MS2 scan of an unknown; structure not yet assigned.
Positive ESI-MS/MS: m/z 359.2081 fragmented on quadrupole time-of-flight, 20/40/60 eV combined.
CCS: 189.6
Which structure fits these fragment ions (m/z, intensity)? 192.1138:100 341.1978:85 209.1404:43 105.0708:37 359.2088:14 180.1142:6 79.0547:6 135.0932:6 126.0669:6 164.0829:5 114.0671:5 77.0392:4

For [M+H]+ the neutral molecule weighs 359.2081 - 1.0073 = 358.2008.
Accurate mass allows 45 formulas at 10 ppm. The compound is C19H26N4O3 (+0.9 ppm, 9 rings plus double bonds).
Identify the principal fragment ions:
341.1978 C19H25N4O2+, loss of water (H2O)
209.1404 C10H17N4O+, loss of C9H10O2
192.1138 C10H14N3O+, loss of C9H13NO2
180.1142 C9H14N3O+, loss of C10H13NO2
105.0708 C8H9+, loss of C11H18N4O3
Give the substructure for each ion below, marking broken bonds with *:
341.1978 *C1CC(c2nn(C)c(=O)n2C)CC1CNC(=O)Cc1cccc(C)c1
209.1404 *NCC1CC(c2nn(C)c(=O)n2C)CC1*
192.1138 *CC1CC(c2nn(C)c(=O)n2C)CC1*
180.1142 *C1CC(c2nn(C)c(=O)n2C)CC1*
What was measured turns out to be c1ccc(C)cc1CC(=O)NCC1CC(c2nn(C)c(=O)n2C)CC1O, i.e. C19H26N4O3.
